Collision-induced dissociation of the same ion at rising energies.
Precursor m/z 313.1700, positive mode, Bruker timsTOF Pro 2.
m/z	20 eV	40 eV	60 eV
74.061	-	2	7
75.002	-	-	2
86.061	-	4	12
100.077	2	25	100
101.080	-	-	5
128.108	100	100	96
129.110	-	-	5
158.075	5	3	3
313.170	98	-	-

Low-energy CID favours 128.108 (C7H14NO+), whereas high-energy CID favours 100.077 (C5H10NO+).
ADDUCT: [M+H]+
FRAGMENTS: 128.108 C7H14NO+, 100.077 C5H10NO+, 86.061 C4H8NO+
FORMULA: C14H24N4O2S
SMILES: CCCCc1nnc(NC(=O)CN2CCOCC2CC)s1
